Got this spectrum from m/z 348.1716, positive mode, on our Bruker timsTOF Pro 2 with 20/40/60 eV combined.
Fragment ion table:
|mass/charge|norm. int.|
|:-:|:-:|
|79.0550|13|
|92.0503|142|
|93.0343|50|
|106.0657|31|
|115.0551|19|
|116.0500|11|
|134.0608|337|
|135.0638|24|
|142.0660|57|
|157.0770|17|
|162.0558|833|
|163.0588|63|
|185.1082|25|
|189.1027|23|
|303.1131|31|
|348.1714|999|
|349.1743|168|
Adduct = [M+H]+
Formula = C21H21N3O2
Smiles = CCN(Cc1ccc2ccccc2n1)C(=O)c1cccc(NC(C)=O)c1
Name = 3-acetamido-N-ethyl-N-[(quinolin-2-yl)methyl]benzamide
